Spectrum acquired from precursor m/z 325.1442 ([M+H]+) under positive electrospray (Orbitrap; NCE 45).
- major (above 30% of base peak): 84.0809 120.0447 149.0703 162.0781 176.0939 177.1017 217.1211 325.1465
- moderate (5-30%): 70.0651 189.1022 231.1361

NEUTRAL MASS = 324.1368
FORMULA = C13H20N6O2S
FRAGMENTS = 231.1361 C11H15N6+; 176.0939 C8H10N5+; 162.0781 C7H8N5+; 84.0809 C5H10N+; 70.0651 C4H8N+
DIAGNOSTIC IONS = 84.0809 = tetrahydropyridinium (piperidine type)
GROUPS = sulfonamide; piperidine; imidazole; pyrimidine
SMILES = CN(C1CCN(c2ncnc3ncn(C)c23)CC1)S(C)(=O)=O
